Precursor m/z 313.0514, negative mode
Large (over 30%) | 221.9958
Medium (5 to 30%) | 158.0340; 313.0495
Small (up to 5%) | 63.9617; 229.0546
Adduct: [M-H]-
Candidate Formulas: C15H13F3O2S (-0.5 ppm), C9H16Cl2F4N2O (+3.5 ppm), C8H5F3N10O (-4.2 ppm); 78 CHNOPSFCl formulas within 10 ppm
Formula: C15H13F3O2S
Groups: sulfone; benzene ring; trifluoromethyl
Smiles: O=S(=O)(Cc1ccccc1)Cc1cccc(C(F)(F)F)c1
Instrument: Bruker timsTOF Pro 2
Collision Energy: stepped 20/40/60 eV
Ccs: 162.6
